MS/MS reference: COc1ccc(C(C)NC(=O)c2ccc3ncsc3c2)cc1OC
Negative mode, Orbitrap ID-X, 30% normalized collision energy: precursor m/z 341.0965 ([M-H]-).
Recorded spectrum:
134.0068   100; 311.0497   27; 341.0966   25; 164.0716   5; 206.0822   5;
123.0449   3; 152.0174   2
